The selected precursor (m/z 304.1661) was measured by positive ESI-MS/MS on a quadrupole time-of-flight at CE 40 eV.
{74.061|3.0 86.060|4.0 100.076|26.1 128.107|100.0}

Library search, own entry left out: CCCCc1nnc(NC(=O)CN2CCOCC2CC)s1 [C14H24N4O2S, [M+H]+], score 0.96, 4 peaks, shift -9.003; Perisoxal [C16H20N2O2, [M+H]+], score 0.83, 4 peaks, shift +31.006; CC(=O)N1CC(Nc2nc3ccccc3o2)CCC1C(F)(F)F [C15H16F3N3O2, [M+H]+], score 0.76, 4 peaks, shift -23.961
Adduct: [M+H]+
Candidate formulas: C16H21N3O3 (+1.8 ppm), C15H26ClNO3 (-4.3 ppm), C14H18FN7 (-6.4 ppm), C16H21F4N (-7.2 ppm); 20 CHNOPSFCl formulas within 10 ppm
Candidate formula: C16H21N3O3
Neutral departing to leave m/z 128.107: C9H8N2O2
Best-matching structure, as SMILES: CCC1COCCN1Cc1nnc(-c2ccccc2OC)o1
